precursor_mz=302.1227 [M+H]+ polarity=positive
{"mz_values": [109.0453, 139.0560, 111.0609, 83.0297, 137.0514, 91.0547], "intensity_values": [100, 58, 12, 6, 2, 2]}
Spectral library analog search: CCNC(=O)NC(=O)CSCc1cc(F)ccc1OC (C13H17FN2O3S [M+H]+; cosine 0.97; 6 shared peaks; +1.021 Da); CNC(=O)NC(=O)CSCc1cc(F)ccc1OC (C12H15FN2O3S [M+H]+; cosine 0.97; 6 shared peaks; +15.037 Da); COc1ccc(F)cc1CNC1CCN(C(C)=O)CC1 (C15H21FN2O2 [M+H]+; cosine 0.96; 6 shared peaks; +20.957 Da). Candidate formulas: C7H20FN7OS2 (-0.2 ppm), C14H20FNO3S (+2.1 ppm), C17H19NO2S (+5.9 ppm), C12H20ClN5S (+8.7 ppm), C14H17F2NO4 (+9.5 ppm); 33 CHNOPSFCl formulas within 10 ppm. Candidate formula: C14H20FNO3S. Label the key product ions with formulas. 139.0560 C8H8FO+; 111.0609 C7H8F+; 109.0453 C7H6F+. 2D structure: COc1ccc(F)cc1CS(=O)CC(=O)NCC(C)C. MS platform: Bruker timsTOF Pro 2. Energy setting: 40 eV. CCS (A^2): 164.3.
